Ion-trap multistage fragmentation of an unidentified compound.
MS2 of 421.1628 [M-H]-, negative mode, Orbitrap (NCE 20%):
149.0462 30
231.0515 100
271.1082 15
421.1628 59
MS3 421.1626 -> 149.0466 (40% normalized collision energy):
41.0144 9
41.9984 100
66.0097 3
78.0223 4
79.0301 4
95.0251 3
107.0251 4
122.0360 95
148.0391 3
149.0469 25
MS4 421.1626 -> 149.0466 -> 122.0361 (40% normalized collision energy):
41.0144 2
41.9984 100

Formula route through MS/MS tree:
C21H21N6O4- -(C15H16N2O3)-> C6H5N4O- -(CHN)-> C5H4N3O-
State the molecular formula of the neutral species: C21H22N6O4. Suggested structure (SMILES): n1c(NC(=O)CCC(=O)N2CCN(c3ccc(C)cc3)C(=O)C2)ccc2[nH]c(=O)[nH]c12.
